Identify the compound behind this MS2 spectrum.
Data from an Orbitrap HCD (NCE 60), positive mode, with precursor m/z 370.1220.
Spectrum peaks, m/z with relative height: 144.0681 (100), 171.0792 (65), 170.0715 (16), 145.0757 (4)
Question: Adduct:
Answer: [M+H]+
Question: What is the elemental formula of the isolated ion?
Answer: C19H20N3O3S+
Question: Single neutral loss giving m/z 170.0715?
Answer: C9H12O3S
Question: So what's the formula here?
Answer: C19H19N3O3S
Question: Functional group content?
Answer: sulfonamide; benzene ring; pyridine
Question: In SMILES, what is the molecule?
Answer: CCCOc1ccc(S(=O)(=O)Nc2cccc(-c3cccnc3)n2)cc1
